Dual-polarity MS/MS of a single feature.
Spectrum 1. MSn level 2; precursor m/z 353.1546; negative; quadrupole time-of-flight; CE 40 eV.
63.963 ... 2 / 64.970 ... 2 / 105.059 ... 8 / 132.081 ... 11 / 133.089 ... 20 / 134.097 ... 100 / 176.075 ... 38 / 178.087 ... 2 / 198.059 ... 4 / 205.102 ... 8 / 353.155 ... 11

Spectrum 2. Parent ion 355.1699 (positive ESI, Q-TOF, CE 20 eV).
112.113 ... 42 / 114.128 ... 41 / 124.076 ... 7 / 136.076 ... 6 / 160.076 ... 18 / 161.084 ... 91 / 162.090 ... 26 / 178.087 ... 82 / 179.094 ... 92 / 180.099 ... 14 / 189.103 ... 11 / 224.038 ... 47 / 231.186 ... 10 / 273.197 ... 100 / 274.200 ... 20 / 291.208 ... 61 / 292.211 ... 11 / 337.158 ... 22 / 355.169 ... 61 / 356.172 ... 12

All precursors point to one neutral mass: 354.1619 from 353.1546 as [M-H]-, 354.1626 from 355.1699 as [M+H]+.
From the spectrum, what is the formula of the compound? C17H26N2O4S. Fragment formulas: from the [M+H]+ precursor, 224.038 C10H10NO3S+; 179.094 C10H13NO2+; 178.087 C10H12NO2+; 161.084 C10H11NO+; 112.113 C7H14N+. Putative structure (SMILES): CCC1CCN(S(=O)(=O)N(C)c2cccc(CCC(=O)O)c2)CC1. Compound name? 3-(3-{[(4-ethylpiperidin-1-yl)sulfonyl](methyl)amino}phenyl)propanoic acid.
